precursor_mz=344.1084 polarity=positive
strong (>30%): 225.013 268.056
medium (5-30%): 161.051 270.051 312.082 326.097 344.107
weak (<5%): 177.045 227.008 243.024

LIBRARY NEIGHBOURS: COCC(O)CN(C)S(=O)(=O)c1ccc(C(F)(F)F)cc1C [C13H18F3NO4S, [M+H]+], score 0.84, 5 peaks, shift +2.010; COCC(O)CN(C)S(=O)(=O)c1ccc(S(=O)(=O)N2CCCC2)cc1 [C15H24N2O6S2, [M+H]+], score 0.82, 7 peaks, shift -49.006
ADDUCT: [M+H]+
CANDIDATE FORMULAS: C14H16ClF2N5O (-0.1 ppm), C14H18FN3O4S (+2.7 ppm), C10H18FN3O9 (-4.6 ppm), C13H21Cl2F2N3O (-5.4 ppm); 77 CHNOPSFCl formulas within 10 ppm
FORMULA: C14H18FN3O4S
PRECURSOR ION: C14H19FN3O4S+
FRAGMENTS: 326.097 C14H17FN3O3S+; 312.082 C13H15FN3O3S+; 268.056 C11H11FN3O2S+; 225.013 C9H6FN2O2S+; 161.051 C9H6FN2+
NEUTRAL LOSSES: H2O (water) to 326.097; CH4O (methanol) to 312.082
GROUPS: alcohol, methoxy, sulfonamide, benzene ring, pyrazole, aryl fluoride
SMILES: COCC(O)CN(C)S(=O)(=O)c1ccc(-n2cccn2)c(F)c1
NAME: 3-fluoro-N-(2-hydroxy-3-methoxypropyl)-N-methyl-4-(1H-pyrazol-1-yl)benzene-1-sulfonamide
INSTRUMENT: Bruker timsTOF Pro 2
COLLISION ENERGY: 20 eV
CCS: 172.5
